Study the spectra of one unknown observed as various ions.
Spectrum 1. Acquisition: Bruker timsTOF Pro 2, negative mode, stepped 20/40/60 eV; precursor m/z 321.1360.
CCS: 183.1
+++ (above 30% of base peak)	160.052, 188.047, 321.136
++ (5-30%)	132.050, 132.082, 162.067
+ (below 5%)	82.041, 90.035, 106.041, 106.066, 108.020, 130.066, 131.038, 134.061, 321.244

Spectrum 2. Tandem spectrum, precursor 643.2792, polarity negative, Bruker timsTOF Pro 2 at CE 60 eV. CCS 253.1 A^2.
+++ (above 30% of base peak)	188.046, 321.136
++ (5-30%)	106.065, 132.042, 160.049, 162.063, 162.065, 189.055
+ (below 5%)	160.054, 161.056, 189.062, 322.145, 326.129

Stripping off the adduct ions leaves 322.1433 from 321.1360 as [M-H]-, 322.1432 from 643.2792 as [2M-H]-.
Q: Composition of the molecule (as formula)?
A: C18H18N4O2
Q: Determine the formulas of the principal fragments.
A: from the [M-H]- precursor, 188.047 C9H6N3O2-; 162.067 C8H8N3O-; 160.052 C8H6N3O-; 132.082 C9H10N-; 130.066 C9H8N-
Q: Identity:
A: N-(2,3-dihydro-1H-inden-5-yl)-2-{5-methyl-7-oxo-4H,7H-pyrazolo[1,5-a]pyrimidin-6-yl}acetamide
Q: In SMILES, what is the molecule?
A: Cc1[nH]c2ccnn2c(=O)c1CC(=O)Nc1ccc2c(c1)CCC2
